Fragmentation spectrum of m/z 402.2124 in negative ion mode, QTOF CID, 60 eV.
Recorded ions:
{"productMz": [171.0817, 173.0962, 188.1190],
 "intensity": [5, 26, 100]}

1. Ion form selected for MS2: [M+HCOO]-
2. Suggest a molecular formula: C19H27N5O2
3. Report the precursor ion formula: C20H28N5O4-
4. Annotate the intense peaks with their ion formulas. 188.1190 C11H14N3-
5. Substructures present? amide; lactam; pyridine; pyrazole
6. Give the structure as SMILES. C(C)(CN1CCCC1=O)NC(=O)Cc1c(C)nc2c(c(C)nn2C)c1C
